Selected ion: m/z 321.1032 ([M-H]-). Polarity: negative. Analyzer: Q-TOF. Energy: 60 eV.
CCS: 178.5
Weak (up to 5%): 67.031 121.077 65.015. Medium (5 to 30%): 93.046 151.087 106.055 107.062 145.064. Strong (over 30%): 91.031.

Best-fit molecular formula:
C14H18N4O3S
Give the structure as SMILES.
Cc1cccc(NS(=O)(=O)c2cnn(C3CCOCC3)c2)n1
Can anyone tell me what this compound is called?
N-(6-methylpyridin-2-yl)-1-(oxan-4-yl)-1H-pyrazole-4-sulfonamide
